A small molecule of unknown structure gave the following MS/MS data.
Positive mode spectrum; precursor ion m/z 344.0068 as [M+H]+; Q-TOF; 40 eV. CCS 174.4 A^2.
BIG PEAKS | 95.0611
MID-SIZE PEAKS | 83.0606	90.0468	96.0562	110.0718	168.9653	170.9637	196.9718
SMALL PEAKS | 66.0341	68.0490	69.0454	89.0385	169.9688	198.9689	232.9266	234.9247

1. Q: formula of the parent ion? C12H15BrN3O2S+
2. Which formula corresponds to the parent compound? C12H14BrN3O2S
3. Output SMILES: Cc1ccc(Br)c(S(=O)(=O)NCc2cnn(C)c2)c1
